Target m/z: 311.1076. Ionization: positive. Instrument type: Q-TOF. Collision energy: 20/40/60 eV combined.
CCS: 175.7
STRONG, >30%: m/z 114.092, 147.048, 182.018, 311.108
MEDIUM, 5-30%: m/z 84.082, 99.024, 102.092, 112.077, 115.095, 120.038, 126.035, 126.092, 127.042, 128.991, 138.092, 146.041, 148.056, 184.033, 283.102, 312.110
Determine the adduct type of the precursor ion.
[M+H]+
Formula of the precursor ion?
C14H17ClFN4O+
Which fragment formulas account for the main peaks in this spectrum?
128.991 C6H3ClF+, 114.092 C6H12NO+, 112.077 C6H10NO+, 102.092 C5H12NO+, 84.082 C5H10N+
Neutral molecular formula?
C14H16ClFN4O
Equivalents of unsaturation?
8
Identify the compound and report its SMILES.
OCC1CCCN1Cc1cn(-c2cc(F)cc(Cl)c2)nn1
